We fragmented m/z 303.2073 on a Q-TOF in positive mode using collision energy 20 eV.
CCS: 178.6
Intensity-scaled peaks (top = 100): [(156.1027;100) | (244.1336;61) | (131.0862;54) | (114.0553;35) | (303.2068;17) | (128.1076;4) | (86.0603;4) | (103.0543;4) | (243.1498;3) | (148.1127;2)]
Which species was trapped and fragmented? [M+H]+
Formula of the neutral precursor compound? C18H26N2O2
Assign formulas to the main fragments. 244.1336 C15H18NO2+, 156.1027 C8H14NO2+, 131.0862 C10H11+
Functional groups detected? amide; benzene ring
Name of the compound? N'-[(1-phenylcyclopropyl)methyl]-N-(propan-2-yl)pentanediamide
Annotated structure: CC(C)NC(=O)CCCC(=O)NCC1(c2ccccc2)CC1
